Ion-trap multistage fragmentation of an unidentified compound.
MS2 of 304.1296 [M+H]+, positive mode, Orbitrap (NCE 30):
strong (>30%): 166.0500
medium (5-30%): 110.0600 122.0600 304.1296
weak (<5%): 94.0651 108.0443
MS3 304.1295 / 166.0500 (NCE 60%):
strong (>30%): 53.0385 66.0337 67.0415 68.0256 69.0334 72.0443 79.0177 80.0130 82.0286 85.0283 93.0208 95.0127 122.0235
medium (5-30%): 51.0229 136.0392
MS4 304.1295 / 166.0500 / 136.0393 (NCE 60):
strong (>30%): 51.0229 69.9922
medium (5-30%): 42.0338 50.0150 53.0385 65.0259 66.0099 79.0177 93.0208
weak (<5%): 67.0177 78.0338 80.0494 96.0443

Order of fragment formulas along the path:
C15H18N3O4+, minus C7H10N2O gives C8H8NO3+, minus CH2O gives C7H6NO2+
FORMULA: C15H17N3O4
NAME: 2,6-DIMETHOXY-N-[(2-METHOXYPYRIDIN-3-YL)METHYL]PYRIDINE-3-CARBOXAMIDE
SMILES: COc1nc(OC)ccc1C(=O)NCc1cccnc1OC
